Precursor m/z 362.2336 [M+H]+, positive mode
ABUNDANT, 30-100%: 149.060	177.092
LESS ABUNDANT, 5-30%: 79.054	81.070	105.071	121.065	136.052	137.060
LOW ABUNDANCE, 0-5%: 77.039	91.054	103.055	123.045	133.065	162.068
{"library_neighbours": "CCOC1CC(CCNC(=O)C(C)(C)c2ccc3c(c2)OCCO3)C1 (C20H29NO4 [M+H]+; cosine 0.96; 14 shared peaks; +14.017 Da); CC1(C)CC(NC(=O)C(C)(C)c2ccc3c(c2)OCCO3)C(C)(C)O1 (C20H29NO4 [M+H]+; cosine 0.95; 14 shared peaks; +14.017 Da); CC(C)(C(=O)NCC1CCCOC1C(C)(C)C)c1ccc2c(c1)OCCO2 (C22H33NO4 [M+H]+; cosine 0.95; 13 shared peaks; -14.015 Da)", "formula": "C21H31NO4", "rdbe": "7", "smiles": "C1CC(OC(C)C)CCC1NC(=O)C(C)(C)c1ccc2c(c1)OCCO2", "instrument": "Bruker timsTOF Pro 2", "collision_energy": "60 eV", "ccs": "190.8"}
